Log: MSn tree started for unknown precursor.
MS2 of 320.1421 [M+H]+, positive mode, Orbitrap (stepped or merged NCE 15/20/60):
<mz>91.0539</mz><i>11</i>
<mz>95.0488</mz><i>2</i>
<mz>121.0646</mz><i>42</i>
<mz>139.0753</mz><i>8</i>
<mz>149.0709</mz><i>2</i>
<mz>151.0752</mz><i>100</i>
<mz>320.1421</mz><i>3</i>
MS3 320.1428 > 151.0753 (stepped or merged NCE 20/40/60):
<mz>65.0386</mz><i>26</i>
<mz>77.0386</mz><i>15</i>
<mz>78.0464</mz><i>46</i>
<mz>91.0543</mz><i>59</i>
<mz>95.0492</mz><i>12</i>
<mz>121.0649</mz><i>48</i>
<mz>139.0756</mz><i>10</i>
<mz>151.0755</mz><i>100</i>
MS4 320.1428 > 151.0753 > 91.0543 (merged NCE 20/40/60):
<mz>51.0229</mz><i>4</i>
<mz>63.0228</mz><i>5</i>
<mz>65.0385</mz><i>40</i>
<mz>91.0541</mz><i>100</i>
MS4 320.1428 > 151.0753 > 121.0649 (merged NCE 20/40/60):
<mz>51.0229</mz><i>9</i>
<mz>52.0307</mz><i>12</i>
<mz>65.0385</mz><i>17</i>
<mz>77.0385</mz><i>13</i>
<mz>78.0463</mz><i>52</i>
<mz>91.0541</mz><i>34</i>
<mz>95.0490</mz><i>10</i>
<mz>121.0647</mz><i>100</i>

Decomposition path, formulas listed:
C16H22N3O2S+ -(C7H11N3S)-> C9H11O2+ -(C2H4O2)-> C7H7+
C16H22N3O2S+ -(C7H11N3S)-> C9H11O2+ -(CH2O)-> C8H9O+
FORMULA: C16H21N3O2S
SMILES: c1(CNCCCSc2ncccn2)ccc(OC)cc1OC
